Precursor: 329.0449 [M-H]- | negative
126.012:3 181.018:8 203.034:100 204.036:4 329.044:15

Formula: C15H11ClN4O3
Precursor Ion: C15H10ClN4O3-
Groups: aniline nitrogen, nitro, benzene ring, aryl chloride
Smiles: O=[N+]([O-])c1cccc(-c2noc(CNc3ccc(Cl)cc3)n2)c1
Instrument: Bruker timsTOF Pro 2
Collision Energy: 20 eV
Ccs: 176.6
